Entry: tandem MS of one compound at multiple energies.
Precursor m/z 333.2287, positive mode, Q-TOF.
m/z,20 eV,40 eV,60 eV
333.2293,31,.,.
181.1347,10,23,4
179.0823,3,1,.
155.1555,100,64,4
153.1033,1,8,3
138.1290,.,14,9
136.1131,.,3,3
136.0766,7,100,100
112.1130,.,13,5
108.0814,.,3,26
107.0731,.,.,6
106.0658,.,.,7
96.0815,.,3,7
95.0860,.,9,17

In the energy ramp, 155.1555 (C9H19N2+) starts as the base peak and 136.0766 (C8H10NO+) ends as it.
Adduct: [M+H]+
Fragments: 181.1347 C10H17N2O+; 155.1555 C9H19N2+; 138.1290 C9H16N+; 136.0766 C8H10NO+; 112.1130 C7H14N+; 108.0814 C7H10N+; 95.0860 C7H11+
Formula: C18H28N4O2
Smiles: C1CN(C(=O)NCc2ccc(C)n(C)c2=O)C2(C1)CCN(C)CC2
